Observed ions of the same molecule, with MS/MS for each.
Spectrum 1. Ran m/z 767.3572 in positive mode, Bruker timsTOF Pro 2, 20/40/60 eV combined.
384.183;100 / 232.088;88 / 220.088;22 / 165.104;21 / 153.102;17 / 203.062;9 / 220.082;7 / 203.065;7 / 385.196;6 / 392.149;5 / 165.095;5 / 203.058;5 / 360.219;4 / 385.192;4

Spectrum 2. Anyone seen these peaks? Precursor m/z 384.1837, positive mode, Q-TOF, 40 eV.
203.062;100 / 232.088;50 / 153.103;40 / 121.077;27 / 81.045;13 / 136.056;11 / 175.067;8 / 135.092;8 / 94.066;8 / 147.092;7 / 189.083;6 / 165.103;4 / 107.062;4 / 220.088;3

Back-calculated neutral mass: 383.1750 from 767.3572 as [2M+H]+; 383.1764 from 384.1837 as [M+H]+.
Formula: C20H22FN5O2
Main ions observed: from the [2M+H]+ precursor, 384.183 C20H23FN5O2+, 232.088 C12H11FN3O+, 220.088 C11H11FN3O+, 203.062 C11H8FN2O+, 153.102 C8H13N2O+
Candidate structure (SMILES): Cc1c(C(=O)NCC2CCCOC2c2cn[nH]c2)cnn1-c1ccc(F)cc1
